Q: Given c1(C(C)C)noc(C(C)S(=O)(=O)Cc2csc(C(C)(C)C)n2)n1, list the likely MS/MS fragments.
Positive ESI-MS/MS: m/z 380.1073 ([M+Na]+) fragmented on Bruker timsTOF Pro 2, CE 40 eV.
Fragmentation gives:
**HIGH (over 30%)** 98.0056 154.0687
**MID (5 to 30%)** 177.0580
**LOW (up to 5%)** 112.0232 130.0662 156.0625 156.0790 162.0792 177.0554 177.0606 177.0646
